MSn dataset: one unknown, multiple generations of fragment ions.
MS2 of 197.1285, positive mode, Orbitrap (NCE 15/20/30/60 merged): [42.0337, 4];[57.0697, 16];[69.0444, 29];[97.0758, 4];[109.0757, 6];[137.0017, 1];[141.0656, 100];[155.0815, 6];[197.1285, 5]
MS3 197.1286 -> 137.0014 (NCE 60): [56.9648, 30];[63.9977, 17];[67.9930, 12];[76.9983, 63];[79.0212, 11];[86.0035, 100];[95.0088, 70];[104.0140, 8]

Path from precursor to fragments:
C10H17N2O2+ -(H16N2O)-> C10HO+
Precursor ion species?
[M+H]+
Which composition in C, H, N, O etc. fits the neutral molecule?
C10H16N2O2
Deduced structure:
CCc1c(C(=O)O)cnn1C(C)(C)C
